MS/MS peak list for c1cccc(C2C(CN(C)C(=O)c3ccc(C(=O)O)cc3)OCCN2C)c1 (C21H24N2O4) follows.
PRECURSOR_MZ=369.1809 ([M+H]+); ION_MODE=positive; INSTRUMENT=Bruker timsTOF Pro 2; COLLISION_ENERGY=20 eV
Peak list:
质荷比	相对强度	归属
369.1814	100	C21H25N2O4+
190.1231	66	C12H16NO+
149.0237	37	C8H5O3+
192.0661	17	C10H10NO3+
296.1290	8	C18H18NO3+
